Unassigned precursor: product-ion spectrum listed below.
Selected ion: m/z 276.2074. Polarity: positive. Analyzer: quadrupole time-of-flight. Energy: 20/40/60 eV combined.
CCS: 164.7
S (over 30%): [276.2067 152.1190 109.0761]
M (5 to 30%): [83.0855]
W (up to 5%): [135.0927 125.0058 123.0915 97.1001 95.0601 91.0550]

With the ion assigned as [M+H-H2O]+, the free molecule has mass 276.2074 + 17.0033 = 293.2107.
Mass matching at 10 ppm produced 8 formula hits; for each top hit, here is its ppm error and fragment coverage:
C16H27N3O2 +1.2 ppm, 98%
C13H28FN3O3 -2.7 ppm, 48%
C14H32NO3P -4.4 ppm, 46%
C9H24FN9O +6.5 ppm, 94%
Fragment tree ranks C16H27N3O2 first (+1.2 ppm, RDBE 5).
Fragments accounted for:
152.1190 C8H14N3+, loss of C8H12O
123.0915 C7H11N2+, loss of C9H15NO
109.0761 C6H9N2+, loss of C10H17NO
83.0855 C6H11+, loss of C10H15N3O
Annotation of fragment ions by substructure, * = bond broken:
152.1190 *N1CCCc2c(cnn2C)C1
83.0855 *C(*)CC(C)(C)C
Answer: 3-hydroxy-5,5-dimethyl-1-{1-methyl-1H,4H,5H,6H,7H,8H-pyrazolo[4,3-c]azepin-5-yl}hexan-1-one; C16H27N3O2; O=C(CC(O)CC(C)(C)C)N1CCCc2c(cnn2C)C1
